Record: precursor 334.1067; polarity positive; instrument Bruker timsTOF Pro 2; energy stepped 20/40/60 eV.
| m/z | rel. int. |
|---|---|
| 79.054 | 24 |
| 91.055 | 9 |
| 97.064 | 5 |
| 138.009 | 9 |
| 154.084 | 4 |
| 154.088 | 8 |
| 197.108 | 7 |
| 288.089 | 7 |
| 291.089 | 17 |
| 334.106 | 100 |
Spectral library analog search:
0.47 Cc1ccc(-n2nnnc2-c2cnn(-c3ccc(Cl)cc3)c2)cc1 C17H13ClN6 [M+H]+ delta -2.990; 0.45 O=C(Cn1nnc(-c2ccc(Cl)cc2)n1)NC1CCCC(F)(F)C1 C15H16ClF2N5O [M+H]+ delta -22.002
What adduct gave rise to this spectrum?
[M+H]+
What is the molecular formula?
C15H16ClN5O2
Give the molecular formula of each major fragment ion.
154.088 C8H12NO2+; 97.064 C6H9O+; 79.054 C6H7+
Annotated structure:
O=C(Cn1nnc(-c2ccc(Cl)cc2)n1)NC1CC2CCC1O2
